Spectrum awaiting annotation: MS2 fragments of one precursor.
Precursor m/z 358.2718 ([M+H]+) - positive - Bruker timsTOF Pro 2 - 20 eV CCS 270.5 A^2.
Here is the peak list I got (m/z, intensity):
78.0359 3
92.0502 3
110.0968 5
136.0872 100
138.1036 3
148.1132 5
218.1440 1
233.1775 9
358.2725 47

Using [M+H]+, the arithmetic 358.2718 - 1.0073 gives 357.2645 Da for M.
At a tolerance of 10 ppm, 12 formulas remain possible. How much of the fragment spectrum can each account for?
C19H31N7 +1.2 ppm, 97%
C16H32FN7O -2.0 ppm, 93%
C16H35N7S -8.2 ppm, 91%
C19H36FN3S +8.8 ppm, 97%
Fragment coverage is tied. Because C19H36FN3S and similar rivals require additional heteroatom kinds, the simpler C19H31N7 is chosen (+1.2 ppm; RDBE 8).
Subformula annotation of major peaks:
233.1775 C13H21N4+, loss of C6H11N3
148.1132 C10H14N+, loss of C9H18N6
138.1036 C7H12N3+, loss of C12H20N4
136.0872 C7H10N3+, loss of C12H22N4
110.0968 C7H12N+, loss of C12H20N6
92.0502 C6H6N+, loss of C13H26N6
Interpreted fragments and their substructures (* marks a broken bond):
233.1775 *CN(C)CC1CCCN(C)C1c1cncn1C
138.1036 *Cc1cnc(N(C)C)nc1
136.0872 *Cc1cnc(N(C)C)nc1
110.0968 *CC1CCCN(C)C1*
Spectrum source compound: CN(Cc1cnc(N(C)C)nc1)CC1CCCN(C)C1c1cncn1C, C19H31N7.
